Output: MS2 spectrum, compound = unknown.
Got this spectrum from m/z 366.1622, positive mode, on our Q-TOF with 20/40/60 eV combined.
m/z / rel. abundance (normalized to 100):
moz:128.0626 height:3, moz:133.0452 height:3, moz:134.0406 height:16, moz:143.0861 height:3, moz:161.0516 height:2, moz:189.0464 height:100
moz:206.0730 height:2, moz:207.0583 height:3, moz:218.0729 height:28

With [M+H]+ as the ion type, we get M = 366.1622 - 1.0073 = 365.1549.
There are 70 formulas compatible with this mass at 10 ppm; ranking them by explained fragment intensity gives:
C18H21F2N3O3 -0.5 ppm, 100%
C19H25FNO3P -1.9 ppm, 100%
C20H25ClFNO2 -2.4 ppm, 100%
C21H20FN3O2 +2.7 ppm, 100%
C21H23N3OS -3.5 ppm, 99%
Both C21H20FN3O2 and C18H21F2N3O3 account for the product ions equally. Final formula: C21H20FN3O2 (+2.7 ppm, RDBE 13).
Consistent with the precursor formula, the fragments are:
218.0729 C11H9FN3O+, loss of C10H12O
189.0464 C10H6FN2O+, loss of C11H15NO
Bond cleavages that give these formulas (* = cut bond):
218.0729 *CNC(=O)c1cc(-c2ccc(F)cc2)[nH]n1
189.0464 *C(=O)c1cc(-c2ccc(F)cc2)[nH]n1
Note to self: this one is O=C(NCC1CCOC1c1ccccc1)c1cc(-c2ccc(F)cc2)[nH]n1, C21H20FN3O2.
